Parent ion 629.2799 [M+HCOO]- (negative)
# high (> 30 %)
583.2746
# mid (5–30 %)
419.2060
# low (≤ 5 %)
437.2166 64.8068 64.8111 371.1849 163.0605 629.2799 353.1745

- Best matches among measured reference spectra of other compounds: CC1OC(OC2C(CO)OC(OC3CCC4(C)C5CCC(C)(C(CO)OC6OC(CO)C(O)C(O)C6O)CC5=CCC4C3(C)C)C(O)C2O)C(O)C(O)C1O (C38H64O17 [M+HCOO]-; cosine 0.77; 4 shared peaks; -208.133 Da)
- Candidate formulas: C34H40N4O3S (-0.7 ppm), C29H44O12 (-2.7 ppm), C30H48O7S2 (-4.2 ppm); 224 CHNOPSFCl formulas within 5 ppm
- Formula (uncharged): C29H44O12
- Major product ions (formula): 583.2746 C29H43O12-, 437.2166 C23H33O8-, 419.2060 C23H31O7-
- Which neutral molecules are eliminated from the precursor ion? CH2O2 (formic acid from the adduct) to 583.2746
- What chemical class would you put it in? Steroids and steroid derivatives / Steroid lactones
- Predicted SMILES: CC1OC(OC2CC(O)C3(CO)C4C(O)CC5(C)C(C6=CC(=O)OC6)CCC5(O)C4CCC3(O)C2)C(O)C(O)C1O
- Compound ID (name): ouabain
- Taxonomic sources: Strophanthus kombe, Strophanthus gratus, Acokanthera schimperi and 1 more
- MS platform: Orbitrap ID-X
- Energy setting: NCE 20
